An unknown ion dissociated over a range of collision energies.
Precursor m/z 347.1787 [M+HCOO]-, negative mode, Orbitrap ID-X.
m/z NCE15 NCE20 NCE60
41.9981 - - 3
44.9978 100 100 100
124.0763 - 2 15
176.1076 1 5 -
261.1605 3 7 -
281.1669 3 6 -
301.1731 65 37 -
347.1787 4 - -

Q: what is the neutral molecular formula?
C15H24F2N2O2
What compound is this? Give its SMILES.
CC(C)NC(=O)C1CCCC(NC(=O)C2C(C)C2(F)F)C1
